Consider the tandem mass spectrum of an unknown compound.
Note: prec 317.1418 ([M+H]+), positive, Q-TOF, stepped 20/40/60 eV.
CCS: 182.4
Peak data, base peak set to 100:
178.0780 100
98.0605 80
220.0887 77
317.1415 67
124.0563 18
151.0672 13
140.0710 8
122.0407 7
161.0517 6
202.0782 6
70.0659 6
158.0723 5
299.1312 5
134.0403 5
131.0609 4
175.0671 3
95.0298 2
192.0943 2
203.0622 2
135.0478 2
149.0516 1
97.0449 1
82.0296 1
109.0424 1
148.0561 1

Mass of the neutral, [M+H]+ basis: 317.1418 - 1.0073 = 316.1345 Da
Formula: C16H17FN4O2, +3.1 ppm, RDBE 10 (one of 47 candidates at 10 ppm).
Assigned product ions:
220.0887 C11H11FN3O+, loss of C5H7NO
202.0782 C11H9FN3+, loss of C5H9NO2
178.0780 C9H9FN3+, loss of C7H9NO2
161.0517 C9H6FN2+, loss of C7H12N2O2
140.0710 C7H10NO2+, loss of C9H8FN3
98.0605 C5H8NO+, loss of C11H10FN3O
70.0659 C4H8N+, loss of C12H10FN3O2
Substructure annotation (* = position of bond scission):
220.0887 *CC(=O)Nc1cnn(-c2ccccc2F)c1
178.0780 *Nc1cnn(-c2ccccc2F)c1
161.0517 *c1cnn(-c2ccccc2F)c1
140.0710 *C(=O)CC1CCCC(=O)N1
Record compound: N-[1-(2-fluorophenyl)-1H-pyrazol-4-yl]-2-(6-oxopiperidin-2-yl)acetamide [C16H17FN4O2] O=C(CC1CCCC(=O)N1)Nc1cnn(-c2ccccc2F)c1
